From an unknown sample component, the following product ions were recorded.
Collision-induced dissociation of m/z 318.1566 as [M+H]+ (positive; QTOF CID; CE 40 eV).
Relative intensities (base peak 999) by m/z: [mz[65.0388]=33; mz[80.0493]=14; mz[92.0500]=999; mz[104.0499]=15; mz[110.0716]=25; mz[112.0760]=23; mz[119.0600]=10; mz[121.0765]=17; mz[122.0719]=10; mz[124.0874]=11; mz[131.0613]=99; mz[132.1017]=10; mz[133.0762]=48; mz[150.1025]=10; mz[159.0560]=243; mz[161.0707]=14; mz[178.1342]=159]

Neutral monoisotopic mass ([M+H]+): 318.1566 - 1.0073 = 317.1493 Da
Searched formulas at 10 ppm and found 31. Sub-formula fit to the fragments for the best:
C15H19N5O3 +1.7 ppm, 100%
C12H20FN5O4 -1.9 ppm, 99%
C13H21F2N5S +2.4 ppm, 99%
C15H19F4N3 -6.9 ppm, 98%
C15H22ClF2N3 +7.2 ppm, 98%
Final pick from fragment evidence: C15H19N5O3, at +1.7 ppm, RDBE 9.
Peak-by-peak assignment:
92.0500 C6H6N+, loss of C9H14N4O3
65.0388 C5H5+, loss of C10H15N5O3
Hence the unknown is CC1CN(C(=O)c2cn(Cc3ccccn3)nn2)CC(CO)O1, corresponding to C15H19N5O3.
